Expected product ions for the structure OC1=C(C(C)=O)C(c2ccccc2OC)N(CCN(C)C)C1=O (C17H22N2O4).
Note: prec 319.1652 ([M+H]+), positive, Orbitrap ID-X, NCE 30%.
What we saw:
58.0649 182 "C3H8N+" / 72.0805 498 "C4H10N+" / 181.0858 283 / 203.0702 394 "C12H11O3+" / 231.0890 100 "C13H13NO3+" / 232.0970 136 "C13H14NO3+" / 246.1125 163 "C14H16NO3+" / 256.0967 108 "C15H14NO3+" / 258.1126 197 "C15H16NO3+" / 274.1077 1000 "C15H16NO4+" / 301.1550 113 "C17H21N2O3+" / 319.1651 469 "C17H23N2O4+"
